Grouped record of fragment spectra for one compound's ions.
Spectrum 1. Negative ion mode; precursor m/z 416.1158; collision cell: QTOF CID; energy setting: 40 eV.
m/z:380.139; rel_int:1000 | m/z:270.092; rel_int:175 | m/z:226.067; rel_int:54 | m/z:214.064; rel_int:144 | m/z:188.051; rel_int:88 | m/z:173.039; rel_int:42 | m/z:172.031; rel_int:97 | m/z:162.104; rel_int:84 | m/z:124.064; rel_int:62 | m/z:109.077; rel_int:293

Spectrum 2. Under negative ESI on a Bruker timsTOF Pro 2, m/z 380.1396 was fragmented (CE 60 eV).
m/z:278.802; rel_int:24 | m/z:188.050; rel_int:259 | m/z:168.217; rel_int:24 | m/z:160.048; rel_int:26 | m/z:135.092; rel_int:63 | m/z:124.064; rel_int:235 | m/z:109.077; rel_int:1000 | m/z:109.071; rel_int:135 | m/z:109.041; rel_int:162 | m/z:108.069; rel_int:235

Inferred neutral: 381.1464 from 416.1158 as [M+Cl]-; 381.1469 from 380.1396 as [M-H]-
{"formula": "C16H23N5O4S", "fragments": "from the [M+Cl]- precursor, 380.139 C16H22N5O4S-, 270.092 C11H16N3O3S-, 162.104 C9H12N3-, 109.077 C6H9N2-", "smiles": "CC(C)c1nc(S(=O)(=O)NCC2CCC(c3nc(C4CC4)no3)O2)c[nH]1"}
